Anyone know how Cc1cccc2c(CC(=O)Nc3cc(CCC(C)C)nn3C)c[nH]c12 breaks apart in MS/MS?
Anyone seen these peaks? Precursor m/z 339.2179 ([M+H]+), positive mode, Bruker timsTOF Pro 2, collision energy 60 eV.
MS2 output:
81.045 2
91.055 5
96.056 10
98.072 23
110.072 4
111.080 15
115.055 10
122.035 17
124.051 50
124.087 5
128.051 2
129.057 4
136.051 21
137.059 31
142.066 9
143.073 18
144.081 100
150.067 11
168.150 22
194.129 38
CCS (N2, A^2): 190.5
